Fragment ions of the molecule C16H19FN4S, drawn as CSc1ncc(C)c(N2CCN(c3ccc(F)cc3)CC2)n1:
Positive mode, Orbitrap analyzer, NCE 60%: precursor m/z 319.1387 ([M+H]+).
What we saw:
(182.0744, 100)(C8H12N3S+) (138.0709, 41)(C8H9FN+) (136.0865, 29)(C7H10N3+) (166.0430, 23)(C7H8N3S+) (139.0320, 20)(C6H7N2S+) (136.0553, 19)(C8H7FN+) (141.0477, 14)(C6H9N2S+) (155.0633, 13)
(208.0900, 12)(C10H14N3S+) (134.0709, 11)(C7H8N3+) (122.0396, 11)(C7H5FN+) (109.0756, 9) (91.0538, 8) (107.0600, 7) (167.0509, 6)(C7H9N3S+) (118.0647, 6)(C8H8N+)
(162.1022, 5)(C9H12N3+) (109.0444, 5)(C7H6F+) (135.0914, 5)
